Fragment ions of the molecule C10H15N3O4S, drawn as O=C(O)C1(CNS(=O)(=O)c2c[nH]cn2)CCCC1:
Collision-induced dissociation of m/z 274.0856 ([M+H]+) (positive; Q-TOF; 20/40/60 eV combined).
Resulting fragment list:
> 30 %: m/z 81.070 [C6H9+]; 130.992 [C3H3N2O2S+]; 148.018 [C3H6N3O2S+]
5–30 %: m/z 79.055 [C6H7+]; 96.082 [C6H10N+]; 97.089 [C6H11N+]; 160.018 [C4H6N3O2S+]; 228.081 [C9H14N3O2S+]; 256.076 [C10H14N3O3S+]
≤ 5 %: m/z 67.030 [C3H3N2+]; 69.058 [C4H7N+]; 77.038 [C6H5+]; 79.052; 150.016; 160.009
Ion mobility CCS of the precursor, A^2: 159.8
